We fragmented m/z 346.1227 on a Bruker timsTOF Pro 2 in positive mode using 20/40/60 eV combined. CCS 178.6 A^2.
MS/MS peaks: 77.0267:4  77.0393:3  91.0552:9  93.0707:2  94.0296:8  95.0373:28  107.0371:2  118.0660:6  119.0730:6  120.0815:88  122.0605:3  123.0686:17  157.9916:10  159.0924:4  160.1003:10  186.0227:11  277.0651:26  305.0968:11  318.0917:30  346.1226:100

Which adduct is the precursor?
[M+H]+
MolecularFormula:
C17H19N3O3S
Output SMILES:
CCOc1ccc(S(=O)(=O)N(CCC#N)c2cccc(C)c2)cn1
